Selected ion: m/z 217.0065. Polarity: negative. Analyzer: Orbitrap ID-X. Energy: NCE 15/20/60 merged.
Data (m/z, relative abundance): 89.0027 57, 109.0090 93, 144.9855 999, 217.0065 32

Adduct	[M-H]-
Formula	C9H8ClFO3
Groups	carboxylic acid, benzene ring, aryl fluoride, aryl chloride
Smiles	CC(Oc1ccc(F)cc1Cl)C(=O)O
Name	2-(2-chloro-4-fluorophenoxy)propanoic acid
